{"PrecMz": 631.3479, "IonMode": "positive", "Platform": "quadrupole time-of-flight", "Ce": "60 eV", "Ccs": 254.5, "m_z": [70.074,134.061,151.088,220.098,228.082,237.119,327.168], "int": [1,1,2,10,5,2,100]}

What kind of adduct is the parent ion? [2M+Na]+
Neutral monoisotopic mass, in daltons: 304.1787
What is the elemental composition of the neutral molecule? C17H24N2O3
Calc. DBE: 7
What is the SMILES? CCC(OC1CCCC1)C(=O)Nc1cc(C(N)=O)ccc1C
